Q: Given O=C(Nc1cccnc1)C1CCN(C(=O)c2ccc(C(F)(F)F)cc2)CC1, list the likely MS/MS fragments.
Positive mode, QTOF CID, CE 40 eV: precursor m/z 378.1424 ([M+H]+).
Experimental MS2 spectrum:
m=173.0216;h=100 m=95.0609;h=13 m=256.0951;h=12 m=145.0266;h=8 m=202.0481;h=3
